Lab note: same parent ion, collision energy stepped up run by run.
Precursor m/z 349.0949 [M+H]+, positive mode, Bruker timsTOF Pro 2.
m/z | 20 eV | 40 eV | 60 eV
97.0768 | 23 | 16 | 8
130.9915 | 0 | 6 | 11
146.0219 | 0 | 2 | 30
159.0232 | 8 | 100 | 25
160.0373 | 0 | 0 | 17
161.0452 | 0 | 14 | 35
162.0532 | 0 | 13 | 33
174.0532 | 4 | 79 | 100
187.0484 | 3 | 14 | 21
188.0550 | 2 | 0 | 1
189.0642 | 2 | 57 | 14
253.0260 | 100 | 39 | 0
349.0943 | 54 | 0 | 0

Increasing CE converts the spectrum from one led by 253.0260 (C8H8F3N2O2S+) to one led by 174.0532 (C8H7F3N+).
- Which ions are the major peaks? 253.0260 C8H8F3N2O2S+; 189.0642 C8H8F3N2+; 187.0484 C8H6F3N2+; 174.0532 C8H7F3N+; 162.0532 C7H7F3N+; 160.0373 C7H5F3N+; 146.0219 C6H3F3N+; 130.9915 C3H3N2O2S+
- Formula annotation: C13H15F3N4O2S
- Give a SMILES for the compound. CCn1cc(S(=O)(=O)NCCc2cc(C(F)(F)F)ccn2)cn1
